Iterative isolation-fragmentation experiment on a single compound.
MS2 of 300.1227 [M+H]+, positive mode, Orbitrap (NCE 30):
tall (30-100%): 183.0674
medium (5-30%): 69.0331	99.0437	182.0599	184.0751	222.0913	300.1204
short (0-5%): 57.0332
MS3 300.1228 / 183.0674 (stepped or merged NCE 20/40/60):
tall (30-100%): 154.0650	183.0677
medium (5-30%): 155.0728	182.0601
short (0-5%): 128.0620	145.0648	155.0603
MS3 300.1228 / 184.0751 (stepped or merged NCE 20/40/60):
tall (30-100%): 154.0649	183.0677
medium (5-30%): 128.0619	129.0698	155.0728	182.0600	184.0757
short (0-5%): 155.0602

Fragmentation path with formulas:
C17H18NO4+, minus C5H9O3 gives C12H9NO+
C17H18NO4+, minus C5H8O3 gives C12H10NO+
Q: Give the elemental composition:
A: C17H17NO4
Q: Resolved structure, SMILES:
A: N1(C2COCC(O)C2O)c2ccccc2Oc2ccccc21
